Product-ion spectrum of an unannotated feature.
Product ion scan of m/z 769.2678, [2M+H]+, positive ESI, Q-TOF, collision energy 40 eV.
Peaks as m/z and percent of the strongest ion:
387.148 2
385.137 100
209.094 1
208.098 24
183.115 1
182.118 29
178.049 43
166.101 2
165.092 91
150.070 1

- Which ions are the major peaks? 385.137 C18H20F3N2O4+; 182.118 C10H16NO2+
- Formula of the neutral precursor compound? C18H19F3N2O4
- Determine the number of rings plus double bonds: 9
- Functional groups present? methoxy; urea; benzene ring; trifluoromethyl
- Structure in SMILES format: COc1ccc(CCNC(=O)Nc2ccc(OC(F)(F)F)cc2)cc1OC
